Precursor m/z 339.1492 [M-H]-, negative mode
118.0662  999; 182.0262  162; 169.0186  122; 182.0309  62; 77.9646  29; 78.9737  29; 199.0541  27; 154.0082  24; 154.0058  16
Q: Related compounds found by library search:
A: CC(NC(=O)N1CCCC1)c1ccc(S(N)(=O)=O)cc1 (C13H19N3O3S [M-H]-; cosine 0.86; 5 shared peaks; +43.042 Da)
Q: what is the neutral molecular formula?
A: C15H24N4O3S
Q: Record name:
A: 3-(1-methylpiperidin-3-yl)-1-[2-(4-sulfamoylphenyl)ethyl]urea
Q: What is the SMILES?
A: CN1CCCC(NC(=O)NCCc2ccc(S(N)(=O)=O)cc2)C1
Q: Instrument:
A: Bruker timsTOF Pro 2
Q: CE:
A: 60 eV
Q: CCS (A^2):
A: 180.2
